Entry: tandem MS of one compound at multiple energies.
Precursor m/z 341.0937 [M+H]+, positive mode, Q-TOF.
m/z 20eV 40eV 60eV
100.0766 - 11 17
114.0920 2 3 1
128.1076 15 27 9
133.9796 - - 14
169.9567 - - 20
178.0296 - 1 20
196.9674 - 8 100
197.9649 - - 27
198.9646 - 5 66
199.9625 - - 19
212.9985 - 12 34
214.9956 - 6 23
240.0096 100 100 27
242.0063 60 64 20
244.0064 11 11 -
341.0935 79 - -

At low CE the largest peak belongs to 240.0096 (C10H8Cl2N3+); by high CE, 196.9674 (C8H3Cl2N2+) is largest.
Fragments	240.0096 C10H8Cl2N3+, 196.9674 C8H3Cl2N2+, 128.1076 C7H14NO+, 100.0766 C5H10NO+
Formula	C15H18Cl2N4O
Smiles	Clc1cc2ncc(NCCN3CCCOCC3)nc2cc1Cl
